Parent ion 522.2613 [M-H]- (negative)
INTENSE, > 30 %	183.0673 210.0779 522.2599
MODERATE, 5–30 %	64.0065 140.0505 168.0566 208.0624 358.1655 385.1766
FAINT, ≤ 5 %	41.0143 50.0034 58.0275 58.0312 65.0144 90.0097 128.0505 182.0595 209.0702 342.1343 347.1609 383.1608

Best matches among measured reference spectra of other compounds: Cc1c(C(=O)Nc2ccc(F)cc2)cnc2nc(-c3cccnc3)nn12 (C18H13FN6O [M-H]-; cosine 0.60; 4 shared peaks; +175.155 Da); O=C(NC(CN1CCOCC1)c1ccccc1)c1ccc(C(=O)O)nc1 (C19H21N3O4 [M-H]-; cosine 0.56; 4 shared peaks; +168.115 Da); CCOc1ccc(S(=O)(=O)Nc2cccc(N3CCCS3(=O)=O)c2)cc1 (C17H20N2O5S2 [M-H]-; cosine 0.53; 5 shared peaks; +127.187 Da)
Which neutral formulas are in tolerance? C30H33N7O2 (-1.9 ppm), C28H42ClNO6 (-2.8 ppm), C27H42FN3O2S2 (-3.2 ppm); 108 CHNOPSFCl formulas within 5 ppm
Molecular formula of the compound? C30H33N7O2
Which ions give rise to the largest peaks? 210.0779 C11H8N5-; 183.0673 C10H7N4-; 140.0505 C10H6N-
What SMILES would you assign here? C=CC(=O)N1CCCC(n2nc(-c3cccc(C(=O)Nc4ccc(C(C)C)c(C)c4)c3)c3c(N)ncnc32)C1
Molecule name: Discontinued See A191400
Instrument: Orbitrap ID-X, MSn scans merged into one pseudo-MS2
Collision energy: NCE 20/40/60 merged
